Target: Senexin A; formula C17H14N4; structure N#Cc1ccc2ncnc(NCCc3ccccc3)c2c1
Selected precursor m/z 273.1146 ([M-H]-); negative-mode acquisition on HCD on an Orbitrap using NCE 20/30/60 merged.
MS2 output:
above 30% of base peak: 273.1135, 182.0593 | 5-30%: 169.0516, 142.0408
